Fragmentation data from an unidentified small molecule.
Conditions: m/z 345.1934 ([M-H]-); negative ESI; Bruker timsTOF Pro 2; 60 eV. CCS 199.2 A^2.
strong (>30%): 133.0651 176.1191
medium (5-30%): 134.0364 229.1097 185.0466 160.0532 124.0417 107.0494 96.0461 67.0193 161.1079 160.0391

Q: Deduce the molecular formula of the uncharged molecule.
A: C18H26N4O3
Q: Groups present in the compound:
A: amide; methoxy; aniline nitrogen; carbamate; pyridine; piperidine
Q: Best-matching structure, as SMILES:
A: COC(=O)N1CCCC(C(=O)Nc2ccc(N3CCCCC3)nc2)C1
